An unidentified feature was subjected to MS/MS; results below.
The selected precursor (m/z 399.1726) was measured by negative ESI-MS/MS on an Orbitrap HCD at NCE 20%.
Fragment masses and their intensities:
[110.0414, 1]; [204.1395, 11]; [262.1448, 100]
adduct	[M-H]-
formula	C22H25FN2O4
smiles	Cc1cccc(OCC(=O)NC2CCCC(OC(=O)Nc3ccc(F)cc3)C2)c1
